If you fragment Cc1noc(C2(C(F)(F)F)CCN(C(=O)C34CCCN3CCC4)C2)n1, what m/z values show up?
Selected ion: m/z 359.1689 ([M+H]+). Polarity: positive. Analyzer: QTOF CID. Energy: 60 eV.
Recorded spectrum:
strong (>30%): 110.097
medium (5-30%): 108.082
weak (<5%): 80.050 82.066
Ion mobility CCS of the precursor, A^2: 176.8
